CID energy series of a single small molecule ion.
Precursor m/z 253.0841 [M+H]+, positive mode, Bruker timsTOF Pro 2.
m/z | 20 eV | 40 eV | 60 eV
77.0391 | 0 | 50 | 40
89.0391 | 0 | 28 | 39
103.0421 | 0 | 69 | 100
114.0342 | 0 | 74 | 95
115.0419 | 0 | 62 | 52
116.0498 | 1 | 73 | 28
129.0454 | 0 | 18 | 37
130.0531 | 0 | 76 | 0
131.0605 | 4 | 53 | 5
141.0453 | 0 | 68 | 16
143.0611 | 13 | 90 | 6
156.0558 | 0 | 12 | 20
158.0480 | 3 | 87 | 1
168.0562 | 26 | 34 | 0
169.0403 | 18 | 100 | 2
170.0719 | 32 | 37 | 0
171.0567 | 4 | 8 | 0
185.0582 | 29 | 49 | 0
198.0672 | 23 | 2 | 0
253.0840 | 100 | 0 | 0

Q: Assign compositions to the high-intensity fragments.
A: 77.0391 C6H5+
Q: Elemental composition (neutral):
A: C12H8N6O
Q: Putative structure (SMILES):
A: N#CCn1cnc2c(nnn2-c2ccccc2)c1=O
